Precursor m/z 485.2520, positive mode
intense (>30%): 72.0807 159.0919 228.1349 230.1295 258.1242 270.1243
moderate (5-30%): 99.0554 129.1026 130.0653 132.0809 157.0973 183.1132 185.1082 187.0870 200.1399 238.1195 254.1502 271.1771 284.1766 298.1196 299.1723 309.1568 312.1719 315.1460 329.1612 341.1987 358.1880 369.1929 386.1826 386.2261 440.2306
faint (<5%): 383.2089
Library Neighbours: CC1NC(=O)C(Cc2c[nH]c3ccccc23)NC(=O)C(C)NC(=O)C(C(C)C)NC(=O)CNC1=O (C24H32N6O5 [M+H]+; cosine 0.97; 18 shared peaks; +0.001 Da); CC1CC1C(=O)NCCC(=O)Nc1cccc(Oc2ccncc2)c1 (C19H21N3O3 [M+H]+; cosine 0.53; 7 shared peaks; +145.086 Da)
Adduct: [M+H]+
Candidate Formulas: C21H39ClF2N4O2S (-0.6 ppm), C14H36ClF3N10OS (+2.5 ppm), C24H32N6O5 (+2.7 ppm), C16H36N8O7S (+4.0 ppm), C19H38ClF5N4S (+4.4 ppm); 94 CHNOPSFCl formulas within 5 ppm
Formula: C24H32N6O5
Class: Carboxylic acids and derivatives / Amino acids, peptides, and analogues
Groups: lactam; benzene ring; indole
Smiles: CC1NC(=O)CNC(=O)C(C(C)C)NC(=O)C(C)NC(=O)C(Cc2c[nH]c3ccccc23)NC1=O
Instrument: Orbitrap ID-X
Collision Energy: NCE 30
